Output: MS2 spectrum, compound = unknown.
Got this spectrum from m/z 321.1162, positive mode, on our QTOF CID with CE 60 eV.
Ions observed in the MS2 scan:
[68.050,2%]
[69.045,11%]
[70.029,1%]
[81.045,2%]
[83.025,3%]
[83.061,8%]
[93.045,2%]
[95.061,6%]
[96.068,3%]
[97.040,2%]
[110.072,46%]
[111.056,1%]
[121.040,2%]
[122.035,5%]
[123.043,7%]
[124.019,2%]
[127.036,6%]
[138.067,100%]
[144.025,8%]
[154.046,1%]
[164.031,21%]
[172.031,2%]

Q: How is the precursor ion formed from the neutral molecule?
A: [M+H]+
Q: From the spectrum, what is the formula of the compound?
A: C15H14F2N4O2
Q: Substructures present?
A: amide, benzene ring, pyrazole, aryl fluoride
Q: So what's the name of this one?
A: 2-(4,6-difluoro-2,3-dihydro-1H-indol-1-yl)-N-(1,5-dimethyl-1H-pyrazol-3-yl)-2-oxoacetamide
Q: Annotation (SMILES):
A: Cc1cc(NC(=O)C(=O)N2CCc3c(F)cc(F)cc32)nn1C
